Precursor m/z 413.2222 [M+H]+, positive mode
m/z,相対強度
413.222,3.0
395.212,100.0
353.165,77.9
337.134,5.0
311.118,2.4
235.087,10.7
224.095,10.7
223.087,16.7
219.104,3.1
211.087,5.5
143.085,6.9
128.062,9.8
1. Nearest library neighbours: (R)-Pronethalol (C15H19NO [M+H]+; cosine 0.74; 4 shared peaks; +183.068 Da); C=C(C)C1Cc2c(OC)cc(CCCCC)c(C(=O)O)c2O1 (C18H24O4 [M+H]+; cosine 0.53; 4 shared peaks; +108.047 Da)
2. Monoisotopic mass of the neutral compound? 412.2151
3. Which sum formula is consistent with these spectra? C27H28N2O2
4. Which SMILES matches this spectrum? CC(C)Oc1ccc(-n2cnc3cc(C=Cc4ccc(C(C)(C)O)cc4)ccc32)cc1
5. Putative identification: (E)-LHF-535
6. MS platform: Orbitrap ID-X
7. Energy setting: stepped or merged NCE 15/20/60
